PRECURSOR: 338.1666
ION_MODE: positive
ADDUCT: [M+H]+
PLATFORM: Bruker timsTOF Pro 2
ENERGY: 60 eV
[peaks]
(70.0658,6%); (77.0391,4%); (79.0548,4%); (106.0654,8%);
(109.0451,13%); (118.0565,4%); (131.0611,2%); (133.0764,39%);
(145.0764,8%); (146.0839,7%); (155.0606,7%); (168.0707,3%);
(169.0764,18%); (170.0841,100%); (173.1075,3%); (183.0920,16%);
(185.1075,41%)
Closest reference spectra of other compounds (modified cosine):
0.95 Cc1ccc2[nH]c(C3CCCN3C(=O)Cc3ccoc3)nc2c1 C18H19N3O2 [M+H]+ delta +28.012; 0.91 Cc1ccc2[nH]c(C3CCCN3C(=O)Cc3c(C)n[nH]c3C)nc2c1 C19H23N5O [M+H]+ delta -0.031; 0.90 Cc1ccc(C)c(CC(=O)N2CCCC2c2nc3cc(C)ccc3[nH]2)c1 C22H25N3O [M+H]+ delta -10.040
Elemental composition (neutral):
C20H20FN3O
Annotate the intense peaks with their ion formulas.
185.1075 C12H13N2+; 170.0841 C11H10N2+; 133.0764 C8H9N2+
Hallmark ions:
109.0451 = fluorobenzyl, 77.0391 = phenyl, 70.0658 = pyrrolinium (proline/pyrrolidine immonium)
Any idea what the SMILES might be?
Cc1ccc2[nH]c(C3CCCN3C(=O)Cc3ccc(F)cc3)nc2c1
